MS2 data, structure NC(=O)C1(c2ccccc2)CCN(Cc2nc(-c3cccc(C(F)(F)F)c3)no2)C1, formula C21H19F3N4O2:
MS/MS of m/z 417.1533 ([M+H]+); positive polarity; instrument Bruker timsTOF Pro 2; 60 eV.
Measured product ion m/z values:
30-100%: 146.097 [C10H12N+] | 5-30%: 158.097 [C11H12N+] 129.070 [C10H9+] 117.070 [C9H9+] 91.055 [C7H7+] 203.118 [C12H15N2O+] 174.092 105.070 [C8H9+] | 0-5%: 131.086 [C10H11+] 115.055 [C9H7+] 144.081 [C10H10N+] 103.054 [C8H7+] 128.062 186.092 [C12H12NO+] 143.074
Collision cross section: 198.6
